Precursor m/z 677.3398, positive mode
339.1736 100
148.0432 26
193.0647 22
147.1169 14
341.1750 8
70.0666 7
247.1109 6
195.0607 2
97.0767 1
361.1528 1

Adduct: [2M+H]+
Neutral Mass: 338.1664
Formula: C17H26N2O3S
Precursor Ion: C34H53N4O6S2+
Diagnostic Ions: 70.0666 = pyrrolinium (proline/pyrrolidine immonium)
Name: 1-methanesulfonyl-N-[2-methyl-2-(4-methylphenyl)propyl]pyrrolidine-2-carboxamide
Smiles: Cc1ccc(C(C)(C)CNC(=O)C2CCCN2S(C)(=O)=O)cc1
Instrument: Bruker timsTOF Pro 2
Collision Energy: 40 eV
Ccs: 254.1
